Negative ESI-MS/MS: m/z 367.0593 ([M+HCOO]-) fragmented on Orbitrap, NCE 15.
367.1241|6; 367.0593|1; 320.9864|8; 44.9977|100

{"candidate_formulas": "C16H15ClO5 (+0.9 ppm), C17H11ClN4O (-3.2 ppm), C12H13F3N2O3S (+3.7 ppm); 46 CHNOPSFCl formulas within 5 ppm", "formula": "C12H13F3N2O3S"}
